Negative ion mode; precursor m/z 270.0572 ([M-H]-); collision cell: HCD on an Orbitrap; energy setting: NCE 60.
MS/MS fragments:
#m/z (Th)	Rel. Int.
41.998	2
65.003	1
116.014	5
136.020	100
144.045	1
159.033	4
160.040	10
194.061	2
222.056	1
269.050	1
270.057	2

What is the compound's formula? C15H10FNO3. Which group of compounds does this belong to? Organoheterocyclic compounds > Azoles > Oxazoles. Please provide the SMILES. c12cc(O)cc(C=C)c1oc(-c1ccc(O)c(F)c1)n2. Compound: Prinaberel.
